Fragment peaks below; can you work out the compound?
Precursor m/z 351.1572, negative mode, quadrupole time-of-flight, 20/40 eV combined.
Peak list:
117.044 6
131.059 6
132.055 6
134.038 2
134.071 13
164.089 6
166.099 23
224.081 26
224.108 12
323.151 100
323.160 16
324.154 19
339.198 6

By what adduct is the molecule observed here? [M-H]-
Mass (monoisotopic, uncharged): 352.1648
Deduce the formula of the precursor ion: C18H19N6O2-
What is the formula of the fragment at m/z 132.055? C7H6N3-
Formula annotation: C18H20N6O2
Contained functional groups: amide, methoxy, benzene ring, pyrrolidine, imidazole
Structure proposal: c1(-n2cc(C(=O)N3CC(OC)CC3c3ncc[nH]3)nn2)ccccc1C
